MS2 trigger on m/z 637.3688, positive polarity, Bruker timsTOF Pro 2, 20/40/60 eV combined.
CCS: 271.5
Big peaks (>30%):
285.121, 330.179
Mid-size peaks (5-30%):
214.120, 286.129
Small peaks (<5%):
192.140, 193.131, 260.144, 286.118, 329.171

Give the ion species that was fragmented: [2M+Na]+. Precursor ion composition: C32H50N6NaO6+. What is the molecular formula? C16H25N3O3. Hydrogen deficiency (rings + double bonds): 6. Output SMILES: CCCOc1cc(C)ccc1NC(C)C(=O)NC(=O)NCC. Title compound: 3-ethyl-1-{2-[(4-methyl-2-propoxyphenyl)amino]propanoyl}urea.
